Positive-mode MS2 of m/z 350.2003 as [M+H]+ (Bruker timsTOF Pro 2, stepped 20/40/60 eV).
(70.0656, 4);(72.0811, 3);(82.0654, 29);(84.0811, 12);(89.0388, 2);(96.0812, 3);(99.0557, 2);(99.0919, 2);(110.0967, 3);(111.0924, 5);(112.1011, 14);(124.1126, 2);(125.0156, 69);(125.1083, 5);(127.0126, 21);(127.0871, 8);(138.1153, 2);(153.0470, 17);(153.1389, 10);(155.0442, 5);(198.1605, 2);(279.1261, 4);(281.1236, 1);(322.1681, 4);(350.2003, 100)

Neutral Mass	349.1921
Candidate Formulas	C19H28ClN3O (+2.7 ppm), C17H32FNOS2 (+6.0 ppm), C12H25ClFN9 (+7.1 ppm); 29 CHNOPSFCl formulas within 10 ppm
Formula	C19H28ClN3O
Fragments	153.1389 C9H17N2+, 153.0470 C9H10Cl+, 127.0871 C6H11N2O+, 125.1083 C7H13N2+, 125.0156 C7H6Cl+, 112.1011 C6H12N2+, 84.0811 C5H10N+, 82.0654 C5H8N+
Diagnostic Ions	125.0156 = chlorobenzyl, 70.0656 = pyrrolinium (proline/pyrrolidine immonium)
Rdbe	7
Smiles	CCC(NC(=O)CN1CCC(N2CCCC2)C1)c1ccc(Cl)cc1
